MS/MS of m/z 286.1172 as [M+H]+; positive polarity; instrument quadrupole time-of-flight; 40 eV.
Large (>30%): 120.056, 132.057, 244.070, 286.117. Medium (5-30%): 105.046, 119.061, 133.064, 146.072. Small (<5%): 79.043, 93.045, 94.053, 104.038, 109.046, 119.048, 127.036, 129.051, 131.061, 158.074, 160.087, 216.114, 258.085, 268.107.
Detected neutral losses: H2O (water) to 268.107
Provide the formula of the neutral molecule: C13H14F3N3O
What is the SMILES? N#Cc1cnccc1N1CCCC(O)(C(F)(F)F)CC1
